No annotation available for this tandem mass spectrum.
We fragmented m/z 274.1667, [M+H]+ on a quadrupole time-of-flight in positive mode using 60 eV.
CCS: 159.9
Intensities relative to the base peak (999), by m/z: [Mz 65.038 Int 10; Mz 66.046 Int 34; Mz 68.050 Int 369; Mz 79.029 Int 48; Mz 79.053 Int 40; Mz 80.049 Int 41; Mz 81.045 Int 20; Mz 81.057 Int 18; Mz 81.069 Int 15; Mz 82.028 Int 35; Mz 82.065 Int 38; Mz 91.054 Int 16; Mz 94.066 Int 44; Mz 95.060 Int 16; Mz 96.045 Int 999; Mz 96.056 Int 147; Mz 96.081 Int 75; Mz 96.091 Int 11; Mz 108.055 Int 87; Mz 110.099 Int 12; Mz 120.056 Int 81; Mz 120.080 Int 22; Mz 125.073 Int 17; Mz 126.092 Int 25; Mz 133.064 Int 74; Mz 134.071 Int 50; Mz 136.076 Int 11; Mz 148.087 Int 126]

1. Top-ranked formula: C14H19N5O
2. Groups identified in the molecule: tertiary amine; aniline nitrogen; piperidine
3. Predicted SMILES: Cc1cc(CN2CCC(Nc3cccnn3)CC2)on1
4. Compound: N-{1-[(3-methyl-1,2-oxazol-5-yl)methyl]piperidin-4-yl}pyridazin-3-amine
